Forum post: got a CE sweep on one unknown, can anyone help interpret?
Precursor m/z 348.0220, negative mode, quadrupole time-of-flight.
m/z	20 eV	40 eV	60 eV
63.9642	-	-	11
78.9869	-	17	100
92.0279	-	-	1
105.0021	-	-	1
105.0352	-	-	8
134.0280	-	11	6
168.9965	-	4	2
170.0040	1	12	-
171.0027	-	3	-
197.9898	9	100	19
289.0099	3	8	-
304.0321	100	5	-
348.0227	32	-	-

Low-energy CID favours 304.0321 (C11H14NO5S2-), whereas high-energy CID favours 78.9869 (CH3O2S-).
ADDUCT	[M-H]-
FORMULA	C12H15NO7S2
SMILES	COc1cc(C(=O)O)ccc1S(=O)(=O)N1CCS(=O)(=O)CC1
